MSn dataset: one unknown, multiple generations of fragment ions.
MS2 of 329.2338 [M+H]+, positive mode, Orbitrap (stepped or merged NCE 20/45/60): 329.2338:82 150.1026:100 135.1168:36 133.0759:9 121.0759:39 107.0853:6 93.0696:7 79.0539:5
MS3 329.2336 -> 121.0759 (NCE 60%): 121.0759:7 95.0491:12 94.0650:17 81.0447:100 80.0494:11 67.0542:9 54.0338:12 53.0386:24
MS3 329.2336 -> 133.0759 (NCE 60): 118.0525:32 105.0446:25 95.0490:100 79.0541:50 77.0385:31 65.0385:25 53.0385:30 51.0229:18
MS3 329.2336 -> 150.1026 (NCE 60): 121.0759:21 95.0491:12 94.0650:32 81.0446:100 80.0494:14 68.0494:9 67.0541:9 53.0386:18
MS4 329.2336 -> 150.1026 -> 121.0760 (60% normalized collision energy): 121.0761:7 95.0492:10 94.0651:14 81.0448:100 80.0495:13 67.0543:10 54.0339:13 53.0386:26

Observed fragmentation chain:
C19H29N4O+ -(C12H20N2O)-> C7H9N2+
C19H29N4O+ -(C11H20N2O)-> C8H9N2+
C19H29N4O+ -(C11H17NO)-> C8H12N3+ -(CH3N)-> C7H9N2+
{"formula": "C19H28N4O", "smiles": "O=C(CN1CCCC1c1ccn[nH]1)NC1C2CC3CC(C2)CC1C3", "name": "N-(adamantan-2-yl)-2-[2-(1H-pyrazol-5-yl)pyrrolidin-1-yl]acetamide"}
